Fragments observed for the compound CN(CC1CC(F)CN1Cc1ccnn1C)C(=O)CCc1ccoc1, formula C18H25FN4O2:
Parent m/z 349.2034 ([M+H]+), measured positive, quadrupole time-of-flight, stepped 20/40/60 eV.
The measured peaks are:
s >30%: [95.0606 [C5H7N2+], 349.2037 [C18H26FN4O2+]]
m 5-30%: [102.0716 [C5H9FN+], 175.0874, 318.1614 [C17H21FN3O2+]]
